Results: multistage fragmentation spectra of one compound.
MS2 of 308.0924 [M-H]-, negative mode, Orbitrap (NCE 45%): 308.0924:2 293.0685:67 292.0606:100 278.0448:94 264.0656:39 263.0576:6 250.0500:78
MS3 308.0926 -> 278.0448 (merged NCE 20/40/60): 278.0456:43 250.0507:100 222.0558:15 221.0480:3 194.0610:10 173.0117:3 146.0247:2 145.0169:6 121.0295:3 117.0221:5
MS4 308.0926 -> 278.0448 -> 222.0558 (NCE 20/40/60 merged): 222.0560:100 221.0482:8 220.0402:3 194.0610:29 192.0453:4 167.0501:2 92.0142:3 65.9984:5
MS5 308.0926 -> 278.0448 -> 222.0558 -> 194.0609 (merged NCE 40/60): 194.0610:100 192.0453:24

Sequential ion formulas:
C18H14NO4- -(C2H6)-> C16H8NO4- -(C2O2)-> C14H8NO2- -(CO)-> C13H8NO-
formula	C18H15NO4
smiles	COc1cc2[nH]cc(C(=O)c3ccccc3)c(=O)c2cc1OC
